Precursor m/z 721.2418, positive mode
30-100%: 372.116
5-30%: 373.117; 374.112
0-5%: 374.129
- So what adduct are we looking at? [2M+Na]+
- Which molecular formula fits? C17H20FN3O2S
- formula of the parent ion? C34H40F2N6NaO4S2+
- Which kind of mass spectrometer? Bruker timsTOF Pro 2
- Which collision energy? 60 eV
- CCS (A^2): 255.7
